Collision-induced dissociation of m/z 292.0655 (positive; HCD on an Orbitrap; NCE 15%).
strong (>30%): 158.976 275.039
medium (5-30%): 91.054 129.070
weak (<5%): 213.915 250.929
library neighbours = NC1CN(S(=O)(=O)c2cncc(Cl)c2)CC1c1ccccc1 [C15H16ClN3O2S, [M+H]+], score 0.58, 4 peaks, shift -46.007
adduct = [M+H]+
candidate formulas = C16H15Cl2N (+0.2 ppm), C14H11ClFN3O (+2.6 ppm), C9H16F3NO2S2 (+2.6 ppm), C6H18ClN5O2S2 (-2.8 ppm); 23 CHNOPSFCl formulas within 5 ppm
formula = C16H15Cl2N
fragments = 275.039 C16H13Cl2+; 158.976 C7H5Cl2+; 129.070 C10H9+; 91.054 C7H7+
diagnostic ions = 91.054 = benzyl/tropylium
class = Tetralins
smiles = C1(c2ccc(Cl)c(Cl)c2)CCC(N)c2ccccc21
name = Dasotraline
